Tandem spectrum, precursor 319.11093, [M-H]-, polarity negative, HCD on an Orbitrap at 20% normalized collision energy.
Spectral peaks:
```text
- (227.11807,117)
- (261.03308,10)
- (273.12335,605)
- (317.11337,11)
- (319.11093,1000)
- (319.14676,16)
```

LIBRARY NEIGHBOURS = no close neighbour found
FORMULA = C16H20N2O3S
PRECURSOR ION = C16H19N2O3S-
FRAGMENTS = 273.12335 C15H17N2O3-; 227.11807 C14H15N2O-
SMILES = CCCOc1ccc(Cc2c(O)nc(SC)[nH]c2=O)cc1C
